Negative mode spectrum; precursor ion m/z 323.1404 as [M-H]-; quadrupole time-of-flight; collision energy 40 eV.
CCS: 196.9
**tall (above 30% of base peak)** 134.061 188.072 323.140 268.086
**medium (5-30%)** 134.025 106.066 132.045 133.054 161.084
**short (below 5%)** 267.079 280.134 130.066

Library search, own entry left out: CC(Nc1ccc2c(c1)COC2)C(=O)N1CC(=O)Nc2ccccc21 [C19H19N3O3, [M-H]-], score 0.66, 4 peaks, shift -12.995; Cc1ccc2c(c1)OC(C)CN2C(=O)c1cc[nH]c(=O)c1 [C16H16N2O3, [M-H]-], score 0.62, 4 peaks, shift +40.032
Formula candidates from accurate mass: C19H20N2O3 (+0.9 ppm), C11H21F5N2O3 (+1.4 ppm), C14H21ClN6O (+3.5 ppm); 44 CHNOPSFCl formulas within 10 ppm
What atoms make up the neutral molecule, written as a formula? C19H20N2O3
Which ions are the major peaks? 268.086 C15H12N2O3-; 188.072 C11H10NO2-; 134.061 C8H8NO-
Ring/double-bond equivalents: 11
Structure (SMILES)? CC1(C)Cc2cc(NC(=O)c3cc(C4CC4)[nH]c(=O)c3)ccc2O1
